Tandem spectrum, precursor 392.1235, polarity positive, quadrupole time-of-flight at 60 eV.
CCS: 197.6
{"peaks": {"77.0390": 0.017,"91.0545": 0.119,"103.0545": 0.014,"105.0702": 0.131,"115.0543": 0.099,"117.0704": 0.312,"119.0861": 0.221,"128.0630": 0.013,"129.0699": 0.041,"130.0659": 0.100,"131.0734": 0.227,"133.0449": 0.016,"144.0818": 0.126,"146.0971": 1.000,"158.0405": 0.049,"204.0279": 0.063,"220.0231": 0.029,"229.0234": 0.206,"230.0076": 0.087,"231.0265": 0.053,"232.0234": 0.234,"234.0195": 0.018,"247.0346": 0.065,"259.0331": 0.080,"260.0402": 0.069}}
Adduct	[M+H]+
Neutral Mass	391.1155
Formula	C22H18FN3OS
Precursor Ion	C22H19FN3OS+
Fragments	229.0234 C12H6FN2S+; 131.0734 C9H9N+; 119.0861 C9H11+; 117.0704 C9H9+; 105.0702 C8H9+
Groups	tertiary amine, benzene ring, thiophene, pyrimidine, aryl fluoride
Smiles	O=c1[nH]c(CN2CCc3ccccc3C2)nc2cc(-c3ccc(F)cc3)sc12
